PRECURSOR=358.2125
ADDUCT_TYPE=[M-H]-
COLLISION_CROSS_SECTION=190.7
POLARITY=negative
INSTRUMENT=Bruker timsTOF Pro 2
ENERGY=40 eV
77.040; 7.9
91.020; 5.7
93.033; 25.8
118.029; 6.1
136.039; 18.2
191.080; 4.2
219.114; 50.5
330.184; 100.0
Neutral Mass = 359.2209
Precursor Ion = C20H28N3O3-
Fragments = 219.114 C12H15N2O2-; 136.039 C7H6NO2-; 118.029 C7H4NO-; 93.033 C6H5O-; 77.040 C6H5-
Formula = C20H29N3O3
Rdbe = 8
Groups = amide, tertiary amine, benzene ring, pyrrolidine
Smiles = CCOc1ccccc1C(=O)NCC1(NC(=O)C2CCN(C)C2)CCC1
